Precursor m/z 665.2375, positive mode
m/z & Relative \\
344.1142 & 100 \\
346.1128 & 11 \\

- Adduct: [2M+Na]+
- what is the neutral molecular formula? C16H20ClN3O2
- What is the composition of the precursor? C32H40Cl2N6NaO4+
- Instrument: Bruker timsTOF Pro 2
- Energy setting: 20 eV
- CCS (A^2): 250.2
